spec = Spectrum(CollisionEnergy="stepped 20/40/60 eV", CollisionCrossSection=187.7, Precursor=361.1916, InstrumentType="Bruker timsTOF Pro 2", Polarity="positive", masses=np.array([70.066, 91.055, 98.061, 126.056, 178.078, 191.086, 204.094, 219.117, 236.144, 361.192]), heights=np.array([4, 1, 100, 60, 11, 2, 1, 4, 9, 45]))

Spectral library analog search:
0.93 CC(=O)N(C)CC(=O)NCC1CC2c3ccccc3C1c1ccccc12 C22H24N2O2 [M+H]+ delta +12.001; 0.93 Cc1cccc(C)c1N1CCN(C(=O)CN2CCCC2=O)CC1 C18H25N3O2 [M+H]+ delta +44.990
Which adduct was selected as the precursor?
[M+H]+
Mass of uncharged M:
360.1838
Formulas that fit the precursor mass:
C17H29ClF4O (0.0 ppm), C23H24N2O2 (+1.5 ppm), C21H29O3P (-3.1 ppm), C15H28N4O4S (+3.3 ppm), C17H29ClN2O4 (+7.6 ppm); 59 CHNOPSFCl formulas within 10 ppm
What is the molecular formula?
C23H24N2O2
Annotate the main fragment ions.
178.078 C14H10+, 126.056 C6H8NO2+, 98.061 C5H8NO+
What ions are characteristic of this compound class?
70.066 = pyrrolinium (proline/pyrrolidine immonium)
Propose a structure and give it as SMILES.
O=C(CN1CCCC1=O)NCC1CC2c3ccccc3C1c1ccccc12
